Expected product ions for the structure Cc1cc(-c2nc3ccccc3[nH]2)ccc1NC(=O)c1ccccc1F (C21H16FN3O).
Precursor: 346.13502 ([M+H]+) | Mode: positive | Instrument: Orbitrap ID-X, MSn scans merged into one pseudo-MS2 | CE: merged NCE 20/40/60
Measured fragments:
mz[346.13436] = 100; mz[225.10221] = 79; mz[92.04935] = 30; mz[75.02282] = 28; mz[223.11037] = 28; mz[195.09156] = 27; mz[123.02386] = 23; mz[205.07599] = 19; mz[74.01497] = 17; mz[222.10256] = 16; mz[65.03847] = 15; mz[123.03510] = 12; mz[197.10720] = 10; mz[113.03955] = 9; mz[206.08382] = 6; mz[182.08382] = 6; mz[77.03845] = 5; mz[95.02908] = 4; mz[207.09163] = 3; mz[181.07595] = 3
